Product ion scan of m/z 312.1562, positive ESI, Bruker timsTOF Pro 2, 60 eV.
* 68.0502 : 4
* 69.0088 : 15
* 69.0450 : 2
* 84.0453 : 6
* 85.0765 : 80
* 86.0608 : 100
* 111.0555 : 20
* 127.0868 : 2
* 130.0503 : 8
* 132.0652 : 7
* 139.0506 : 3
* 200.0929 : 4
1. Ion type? [M+H]+
2. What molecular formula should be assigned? C14H21N3O5
3. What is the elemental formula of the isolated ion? C14H22N3O5+
4. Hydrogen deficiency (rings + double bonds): 6
5. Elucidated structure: CCCc1noc(CCCC(=O)N2CCOC(C(=O)O)C2)n1
